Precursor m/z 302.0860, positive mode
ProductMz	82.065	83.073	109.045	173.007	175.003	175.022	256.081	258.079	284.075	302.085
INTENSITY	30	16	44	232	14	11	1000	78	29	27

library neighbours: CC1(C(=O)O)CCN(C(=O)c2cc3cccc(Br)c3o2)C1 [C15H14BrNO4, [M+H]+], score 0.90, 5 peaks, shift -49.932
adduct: [M+H]+
formula: C13H16FNO4S
precursor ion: C13H17FNO4S+
fragments: 256.081 C12H15FNO2S+, 173.007 C7H6FO2S+, 109.045 C7H6F+
diagnostic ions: 109.045 = fluorobenzyl
groups: carboxylic acid; sulfonamide; benzene ring; pyrrolidine; aryl fluoride
smiles: C1CC(C)(C(=O)O)CN1S(=O)(=O)c1ccc(F)c(C)c1
name: 1-(4-fluoro-3-methylbenzenesulfonyl)-3-methylpyrrolidine-3-carboxylic acid
instrument: Bruker timsTOF Pro 2
collision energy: 20 eV
ccs: 161.6
